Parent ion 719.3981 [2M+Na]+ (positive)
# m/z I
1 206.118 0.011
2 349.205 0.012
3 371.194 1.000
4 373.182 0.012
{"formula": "C19H28N2O4", "fragments": "371.194 C19H28N2NaO4+", "groups": "ester, amide, alcohol, methoxy, secondary amine, benzene ring", "smiles": "COC(=O)c1ccc(CNC(C)(C)C(=O)NC2CCC(O)CC2)cc1", "instrument": "Bruker timsTOF Pro 2", "collision_energy": "20/40/60 eV combined", "ccs": "269.2"}
